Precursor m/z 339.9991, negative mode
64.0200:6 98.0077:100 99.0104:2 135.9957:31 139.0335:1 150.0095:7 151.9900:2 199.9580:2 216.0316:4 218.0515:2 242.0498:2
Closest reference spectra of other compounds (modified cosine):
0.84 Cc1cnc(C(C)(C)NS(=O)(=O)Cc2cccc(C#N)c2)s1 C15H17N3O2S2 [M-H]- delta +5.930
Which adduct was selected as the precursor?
[M-H]-
Formula:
C13H12ClN3O2S2
Write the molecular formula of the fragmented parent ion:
C13H11ClN3O2S2-
Q: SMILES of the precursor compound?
c1(Cl)ccc(C#N)c(S(=O)(=O)NC(C)c2ncc(C)s2)c1
Structure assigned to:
5-chloro-2-cyano-N-[1-(5-methyl-1,3-thiazol-2-yl)ethyl]benzene-1-sulfonamide
Instrument:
Bruker timsTOF Pro 2
Collision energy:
40 eV
Collision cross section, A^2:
171.5
